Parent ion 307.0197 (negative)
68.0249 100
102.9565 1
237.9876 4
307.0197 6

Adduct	[M-H]-
Formula	C12H13BrN4O
Fragments	237.9876 C10H9BrNO-; 68.0249 C2H2N3-
Smiles	CC(CC(=O)Nc1ccc(Br)cc1)n1cncn1
Instrument	Orbitrap ID-X
Collision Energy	NCE 30%
